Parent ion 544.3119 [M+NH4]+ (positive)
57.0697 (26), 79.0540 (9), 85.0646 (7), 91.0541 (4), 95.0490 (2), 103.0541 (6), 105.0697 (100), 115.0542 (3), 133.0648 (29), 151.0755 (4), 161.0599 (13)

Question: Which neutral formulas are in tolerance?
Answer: C30H45Cl2FO2 (0.0 ppm), C22H39N8O5P (-0.1 ppm), C27H42O10 (+0.5 ppm), C21H43FN6O4S2 (+1.8 ppm); 109 CHNOPSFCl formulas within 5 ppm
Question: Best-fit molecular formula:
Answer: C27H42O10
Question: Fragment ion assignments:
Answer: 161.0599 C10H9O2+; 151.0755 C9H11O2+; 133.0648 C9H9O+; 105.0697 C8H9+; 91.0541 C7H7+; 85.0646 C5H9O+; 79.0540 C6H7+; 57.0697 C4H9+
Question: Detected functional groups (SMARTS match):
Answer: ester; alcohol
Question: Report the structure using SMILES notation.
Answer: C1C2C(COC(=O)CC(C)C)=COC(OC(=O)CC(C)C)C2C(O)(COC(=O)CC(C)C)C1OC(C)=O
Question: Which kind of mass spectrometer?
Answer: Orbitrap ID-X
Question: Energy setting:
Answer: NCE 60%
